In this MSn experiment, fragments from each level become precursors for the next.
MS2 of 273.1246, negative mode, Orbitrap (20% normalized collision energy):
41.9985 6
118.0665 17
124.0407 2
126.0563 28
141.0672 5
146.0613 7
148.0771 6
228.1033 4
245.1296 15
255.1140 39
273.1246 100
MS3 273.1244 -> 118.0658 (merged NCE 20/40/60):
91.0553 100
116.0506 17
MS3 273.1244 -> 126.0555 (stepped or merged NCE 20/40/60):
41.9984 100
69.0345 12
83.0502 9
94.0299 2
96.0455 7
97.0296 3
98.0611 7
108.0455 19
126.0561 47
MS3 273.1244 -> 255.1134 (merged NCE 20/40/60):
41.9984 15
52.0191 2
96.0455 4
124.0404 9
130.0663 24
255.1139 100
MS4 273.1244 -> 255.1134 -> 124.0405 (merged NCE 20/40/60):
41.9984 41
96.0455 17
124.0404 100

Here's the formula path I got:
C15H17N2O3- -(C7H9NO3)-> C8H8N-
C15H17N2O3- -(C9H9NO)-> C6H8NO2-
C15H17N2O3- -(H2O)-> C15H15N2O2- -(C9H9N)-> C6H6NO2-
Ion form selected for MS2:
[M-H]-
Which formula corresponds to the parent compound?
C15H18N2O3
Give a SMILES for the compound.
N(C(=O)C1CCNC(=O)C1)C1c2ccccc2CC1O
